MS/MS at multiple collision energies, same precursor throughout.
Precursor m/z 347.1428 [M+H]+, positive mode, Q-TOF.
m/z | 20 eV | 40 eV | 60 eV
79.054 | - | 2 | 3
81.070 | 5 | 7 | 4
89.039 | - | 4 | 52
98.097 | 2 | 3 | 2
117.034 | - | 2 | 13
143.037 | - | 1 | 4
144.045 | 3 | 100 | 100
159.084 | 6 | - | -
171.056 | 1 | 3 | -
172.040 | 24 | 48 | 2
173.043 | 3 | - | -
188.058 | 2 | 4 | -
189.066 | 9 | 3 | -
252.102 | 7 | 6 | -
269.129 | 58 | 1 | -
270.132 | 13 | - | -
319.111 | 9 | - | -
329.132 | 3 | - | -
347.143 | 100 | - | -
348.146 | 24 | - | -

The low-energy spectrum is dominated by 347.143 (C18H23N2O3S+), the high-energy spectrum by 144.045 (C9H6NO+).
FRAGMENTS: 269.129 C16H17N2O2+, 172.040 C10H6NO2+, 144.045 C9H6NO+
FORMULA: C18H22N2O3S
NAME: N-[2-(ethanesulfinyl)cyclohexyl]-1-oxo-1,2-dihydroisoquinoline-3-carboxamide
SMILES: CCS(=O)C1CCCCC1NC(=O)c1cc2ccccc2c(=O)[nH]1
